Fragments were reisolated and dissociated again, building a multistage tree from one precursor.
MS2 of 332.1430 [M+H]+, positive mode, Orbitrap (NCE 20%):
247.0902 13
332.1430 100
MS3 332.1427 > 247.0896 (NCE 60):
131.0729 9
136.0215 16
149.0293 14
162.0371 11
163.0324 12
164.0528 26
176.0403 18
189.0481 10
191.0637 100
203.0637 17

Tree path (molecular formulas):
C17H22N3O2S+ -(C4H7NO)-> C13H15N2OS+
1. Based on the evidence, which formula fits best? C17H21N3O2S
2. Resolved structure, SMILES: N1(c2nc3c(CC)cccc3s2)CCOC(C(=O)NC2CC2)C1
3. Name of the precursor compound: N-cyclopropyl-4-(4-ethyl-1,3-benzothiazol-2-yl)morpholine-2-carboxamide
